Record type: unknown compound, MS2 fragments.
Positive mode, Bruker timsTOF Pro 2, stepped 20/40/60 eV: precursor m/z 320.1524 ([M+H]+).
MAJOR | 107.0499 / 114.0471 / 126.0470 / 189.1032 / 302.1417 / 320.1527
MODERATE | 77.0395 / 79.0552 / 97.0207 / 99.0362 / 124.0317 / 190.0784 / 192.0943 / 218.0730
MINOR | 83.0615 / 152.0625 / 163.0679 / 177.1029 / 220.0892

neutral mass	319.1445
precursor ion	C15H19FN5O2+
fragments	302.1417 C15H17FN5O+, 126.0470 C5H5FN3+, 114.0471 C4H5FN3+
neutral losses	H2O (water) to 302.1417
formula	C15H18FN5O2
rdbe	9
groups	alcohol, aniline nitrogen, pyrimidine, aryl fluoride
smiles	OC1CC(c2nc(C3CC3)no2)CC1CNc1ncc(F)cn1
